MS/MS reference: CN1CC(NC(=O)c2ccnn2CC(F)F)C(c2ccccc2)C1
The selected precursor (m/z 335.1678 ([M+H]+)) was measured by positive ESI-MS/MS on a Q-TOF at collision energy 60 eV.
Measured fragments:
strong (>30%): 91.0549 115.0551 139.0310 [C6H4FN2O+] 159.0379 [C6H5F2N2O+]
medium (5-30%): 84.0247 117.0707 119.0249 [C6H3N2O+] 128.0630 129.0704 [C10H9+] 143.0741 144.0818 145.0578
Ion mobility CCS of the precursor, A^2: 176.3
